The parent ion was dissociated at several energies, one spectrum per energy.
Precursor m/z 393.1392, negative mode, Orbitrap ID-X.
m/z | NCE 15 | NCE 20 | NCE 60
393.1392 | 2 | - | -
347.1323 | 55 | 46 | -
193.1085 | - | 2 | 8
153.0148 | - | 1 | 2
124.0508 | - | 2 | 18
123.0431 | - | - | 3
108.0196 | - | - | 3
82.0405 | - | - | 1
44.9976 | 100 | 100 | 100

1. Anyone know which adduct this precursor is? [M+HCOO]-
2. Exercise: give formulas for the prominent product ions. 347.1323 C17H17F2N4O2-, 124.0508 C5H6N3O-
3. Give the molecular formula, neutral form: C17H18F2N4O2
4. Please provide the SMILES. CC(=O)Nc1cnn(C2CCN(C(=O)Cc3ccc(F)cc3F)C2)c1
